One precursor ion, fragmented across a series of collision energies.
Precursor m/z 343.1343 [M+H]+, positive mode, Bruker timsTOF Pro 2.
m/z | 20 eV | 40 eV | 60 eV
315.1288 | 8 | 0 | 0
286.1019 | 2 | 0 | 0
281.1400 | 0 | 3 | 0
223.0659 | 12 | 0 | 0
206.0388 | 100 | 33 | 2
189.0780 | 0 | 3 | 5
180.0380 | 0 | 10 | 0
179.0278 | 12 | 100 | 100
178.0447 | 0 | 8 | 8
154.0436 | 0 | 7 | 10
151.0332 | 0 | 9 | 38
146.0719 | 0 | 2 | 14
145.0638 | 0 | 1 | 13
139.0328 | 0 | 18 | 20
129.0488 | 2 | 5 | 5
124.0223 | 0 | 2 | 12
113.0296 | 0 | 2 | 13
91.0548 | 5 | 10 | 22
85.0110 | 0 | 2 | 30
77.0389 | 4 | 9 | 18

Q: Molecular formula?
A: C16H18N6OS
Q: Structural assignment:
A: C#CCCC1(CCNC(=O)c2cnn(-c3nc(CC)cs3)c2)N=N1
